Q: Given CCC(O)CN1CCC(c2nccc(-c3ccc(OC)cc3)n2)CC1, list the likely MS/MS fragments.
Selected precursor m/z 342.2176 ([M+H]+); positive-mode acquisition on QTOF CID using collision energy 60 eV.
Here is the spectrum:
(182.084, 21)(C12H10N2+) (195.093, 18)(C13H11N2+) (209.108, 28)(C14H13N2+) (210.116, 100)(C14H14N2+) (224.095, 22)(C14H12N2O+) (225.102, 18)(C14H13N2O+) (238.110, 35)(C15H14N2O+) (253.134, 21)(C16H17N2O+)
